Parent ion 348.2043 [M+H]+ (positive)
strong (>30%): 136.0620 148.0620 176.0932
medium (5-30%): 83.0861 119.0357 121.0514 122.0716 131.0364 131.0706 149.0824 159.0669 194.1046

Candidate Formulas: C17H25N5O3 (+3.7 ppm), C12H26ClN9O (+6.2 ppm), C12H23F2N9O (-6.7 ppm), C12H25F4N5O2 (+7.4 ppm); 24 CHNOPSFCl formulas within 10 ppm
Formula: C17H25N5O3
Precursor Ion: C17H26N5O3+
Smiles: CC(OC1CCCCC1)C(=O)OCCCn1cnc2c(N)ncnc21
Instrument: Bruker timsTOF Pro 2
Collision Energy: 60 eV
Ccs: 182.9
